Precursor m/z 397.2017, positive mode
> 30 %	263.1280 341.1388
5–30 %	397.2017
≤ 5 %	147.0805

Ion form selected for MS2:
[M+H]+
Formula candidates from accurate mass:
C25H32S2 (-0.3 ppm), C24H28O5 (+1.9 ppm), C15H33N4O4PS (-4.0 ppm); 38 CHNOPSFCl formulas within 5 ppm
Molecular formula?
C24H28O5
Main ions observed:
341.1388 C20H21O5+; 263.1280 C15H19O4+
Can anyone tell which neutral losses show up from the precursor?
C4H8 (butene) to 341.1388
Class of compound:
Linear 1,3-diarylpropanoids / Chalcones and dihydrochalcones
What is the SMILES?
COc1ccc(C=CC(=O)c2c(OC)cc(OC)c(CC=C(C)C)c2OC)cc1
Instrument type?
Orbitrap ID-X
Collision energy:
20% (normalized)
